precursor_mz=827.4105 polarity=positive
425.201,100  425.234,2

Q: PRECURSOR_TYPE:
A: [2M+Na]+
Q: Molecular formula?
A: C23H28F2N2O2
Q: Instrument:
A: Bruker timsTOF Pro 2
Q: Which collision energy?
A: 40 eV
Q: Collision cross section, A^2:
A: 296.6
